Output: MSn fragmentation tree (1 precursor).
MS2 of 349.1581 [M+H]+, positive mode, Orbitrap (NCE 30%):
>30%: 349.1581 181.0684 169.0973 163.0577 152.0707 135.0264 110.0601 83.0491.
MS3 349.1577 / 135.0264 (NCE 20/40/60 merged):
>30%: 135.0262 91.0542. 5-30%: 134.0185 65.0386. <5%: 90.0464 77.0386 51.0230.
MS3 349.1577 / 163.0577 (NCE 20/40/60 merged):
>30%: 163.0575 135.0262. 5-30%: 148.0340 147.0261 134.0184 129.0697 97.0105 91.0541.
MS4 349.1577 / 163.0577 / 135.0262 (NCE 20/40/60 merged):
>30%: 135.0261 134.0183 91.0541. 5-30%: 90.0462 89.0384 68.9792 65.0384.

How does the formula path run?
C18H25N2O3S+, minus C10H18N2O3 gives C8H7S+
C18H25N2O3S+, minus C8H14N2O3 gives C10H11S+, minus C2H4 gives C8H7S+
Which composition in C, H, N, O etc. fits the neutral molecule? C18H24N2O3S
Can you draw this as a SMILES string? Cc1noc(C)c1CCC(=O)NCC1(c2ccsc2)CCOCC1
